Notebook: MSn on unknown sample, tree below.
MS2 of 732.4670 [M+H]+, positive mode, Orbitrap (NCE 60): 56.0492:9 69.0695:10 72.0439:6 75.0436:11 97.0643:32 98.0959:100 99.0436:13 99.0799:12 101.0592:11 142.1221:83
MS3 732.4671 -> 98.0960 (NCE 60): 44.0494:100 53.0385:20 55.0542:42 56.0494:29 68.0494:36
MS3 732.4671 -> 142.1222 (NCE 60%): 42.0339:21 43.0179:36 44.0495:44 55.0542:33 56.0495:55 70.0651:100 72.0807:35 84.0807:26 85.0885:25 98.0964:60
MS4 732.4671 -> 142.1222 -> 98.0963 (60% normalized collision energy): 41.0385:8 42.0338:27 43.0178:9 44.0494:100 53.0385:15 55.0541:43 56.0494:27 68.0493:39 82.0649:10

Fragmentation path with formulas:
C41H66NO10+ -(C35H54O10)-> C6H12N+
C41H66NO10+ -(C33H50O9)-> C8H16NO+ -(C2H4O)-> C6H12N+
- Which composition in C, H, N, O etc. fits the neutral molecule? C41H65NO10
- Putative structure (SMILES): CCC1CCCC(OC2CCC(N(C)C)C(C)O2)C(C)C(=O)C2=CC3C(C=CC4CC(OC5OC(C)C(OC)C(OC)C5OC)CC43)C2CC(=O)O1
- Any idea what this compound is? Spinosyn A
